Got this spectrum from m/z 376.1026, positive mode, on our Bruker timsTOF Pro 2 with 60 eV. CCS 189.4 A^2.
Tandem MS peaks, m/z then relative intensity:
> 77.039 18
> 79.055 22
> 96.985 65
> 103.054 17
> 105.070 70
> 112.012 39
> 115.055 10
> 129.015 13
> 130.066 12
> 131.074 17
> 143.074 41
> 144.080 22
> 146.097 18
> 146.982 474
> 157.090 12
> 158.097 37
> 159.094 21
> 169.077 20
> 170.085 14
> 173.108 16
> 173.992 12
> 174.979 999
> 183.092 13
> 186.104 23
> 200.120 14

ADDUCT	[M+H]+
FORMULA	C19H16ClF2N3O
GROUPS	amide, benzene ring, pyrazole, aryl fluoride, aryl chloride
SMILES	c1cc(C)c(-n2ncc(NC(=O)c3cc(F)c(F)cc3Cl)c2C)cc1C
